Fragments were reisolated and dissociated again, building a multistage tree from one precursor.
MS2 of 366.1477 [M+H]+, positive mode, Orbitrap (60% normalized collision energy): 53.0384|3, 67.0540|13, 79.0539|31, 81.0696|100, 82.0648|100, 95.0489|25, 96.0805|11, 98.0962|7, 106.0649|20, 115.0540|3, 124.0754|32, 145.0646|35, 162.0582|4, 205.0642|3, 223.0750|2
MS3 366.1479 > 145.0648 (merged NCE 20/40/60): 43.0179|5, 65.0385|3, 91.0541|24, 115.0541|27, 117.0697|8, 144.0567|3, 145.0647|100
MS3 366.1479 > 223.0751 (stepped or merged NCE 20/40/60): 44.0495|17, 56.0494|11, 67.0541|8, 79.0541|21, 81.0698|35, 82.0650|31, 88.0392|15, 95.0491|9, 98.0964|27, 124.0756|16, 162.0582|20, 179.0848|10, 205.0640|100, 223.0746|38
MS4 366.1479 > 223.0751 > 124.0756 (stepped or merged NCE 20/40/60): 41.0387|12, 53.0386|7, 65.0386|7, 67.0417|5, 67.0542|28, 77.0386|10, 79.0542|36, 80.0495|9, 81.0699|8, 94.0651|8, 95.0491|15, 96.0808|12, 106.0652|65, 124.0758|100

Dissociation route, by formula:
C17H24N3O4S+ -(C7H15N3O3S)-> C10H9O+
- Which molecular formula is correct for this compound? C17H23N3O4S
- Please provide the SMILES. Cc1oc2ccccc2c1CNC(=O)N1CCC(CS(N)(=O)=O)CC1
